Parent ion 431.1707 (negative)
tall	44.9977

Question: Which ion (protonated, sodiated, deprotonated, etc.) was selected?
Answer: [M+HCOO]-
Question: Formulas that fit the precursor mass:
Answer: C22H26O6 (-1.1 ppm), C23H27FO2S (+2.4 ppm), C15H32ClN2O5P (-3.2 ppm), C15H32ClFN4S2 (-4.1 ppm), C15H23F5N4O2 (-4.2 ppm); 46 CHNOPSFCl formulas within 5 ppm
Question: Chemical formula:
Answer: C22H26O6
Question: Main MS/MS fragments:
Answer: 44.9977 CHO2-
Question: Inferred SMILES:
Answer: CCc1ccc(Cc2ccc3c(c2)C2(OC3)OC(CO)C(O)C(O)C2O)cc1
Question: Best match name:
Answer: Tofogliflozin
Question: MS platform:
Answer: Orbitrap ID-X
Question: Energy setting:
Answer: 60% (normalized)
